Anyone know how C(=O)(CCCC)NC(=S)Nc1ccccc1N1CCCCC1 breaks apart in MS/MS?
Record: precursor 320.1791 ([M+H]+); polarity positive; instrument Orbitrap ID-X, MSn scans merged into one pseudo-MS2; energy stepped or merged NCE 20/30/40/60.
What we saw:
- tall (over 30%): 151.032 [C7H7N2S+] 219.095 [C12H15N2S+] 163.032 [C8H7N2S+] 119.060 [C7H7N2+] 93.057 [C6H7N+]
- medium (5 to 30%): 118.053 [C7H6N2+] 92.049 [C6H6N+] 65.038 [C5H5+]
